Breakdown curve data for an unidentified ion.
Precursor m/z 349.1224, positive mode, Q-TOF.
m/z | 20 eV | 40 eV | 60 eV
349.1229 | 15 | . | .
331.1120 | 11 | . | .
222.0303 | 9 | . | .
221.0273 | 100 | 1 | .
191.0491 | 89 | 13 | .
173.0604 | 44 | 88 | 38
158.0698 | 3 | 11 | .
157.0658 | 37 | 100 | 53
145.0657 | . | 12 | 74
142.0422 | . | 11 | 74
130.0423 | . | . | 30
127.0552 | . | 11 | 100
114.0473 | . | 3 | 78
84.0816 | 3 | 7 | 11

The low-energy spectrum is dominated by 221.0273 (C11H9O3S+), the high-energy spectrum by 127.0552 (C10H7+).
Adduct: [M+H]+
Fragments: 331.1120 C17H19N2O3S+, 221.0273 C11H9O3S+, 157.0658 C11H9O+, 145.0657 C10H9O+, 142.0422 C10H6O+, 127.0552 C10H7+, 114.0473 C9H6+, 84.0816 C5H10N+
Formula: C17H20N2O4S
Smiles: COc1ccc(S(=O)(=O)NC2CCCCNC2=O)c2ccccc12
